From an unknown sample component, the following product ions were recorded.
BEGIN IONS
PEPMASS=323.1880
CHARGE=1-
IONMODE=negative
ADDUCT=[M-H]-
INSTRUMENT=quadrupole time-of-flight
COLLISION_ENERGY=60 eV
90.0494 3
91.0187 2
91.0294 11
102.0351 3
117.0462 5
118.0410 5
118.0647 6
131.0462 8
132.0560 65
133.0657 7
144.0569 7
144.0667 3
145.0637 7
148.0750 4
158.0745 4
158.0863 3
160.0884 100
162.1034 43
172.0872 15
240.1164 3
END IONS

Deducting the [M-H]- adduct from the precursor gives 323.1880 + 1.0073 = 324.1953 Da.
25 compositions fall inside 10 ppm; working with C19H24N4O (+0.8 ppm; RDBE 10).
Which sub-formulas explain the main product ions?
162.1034 C9H12N3-, loss of C10H11NO
160.0884 C9H10N3-, loss of C10H13NO
133.0657 C9H9O-, loss of C10H14N4
132.0560 C7H6N3-, loss of C12H17NO
118.0647 C8H8N-, loss of C11H15N3O
118.0410 C6H4N3-, loss of C13H19NO
117.0462 C7H5N2-, loss of C12H18N2O
102.0351 C7H4N-, loss of C12H19N3O
91.0294 C5H3N2-, loss of C14H20N2O
Fragmentation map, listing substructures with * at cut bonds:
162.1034 *Nc1ncnc2c1CCCCC2
160.0884 *Nc1ncnc2c1CCCCC2
102.0351 *NCc1cccc(*)c1
We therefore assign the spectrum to CN(C)C(=O)c1cccc(CNc2ncnc3c2CCCCC3)c1, a compound of formula C19H24N4O.
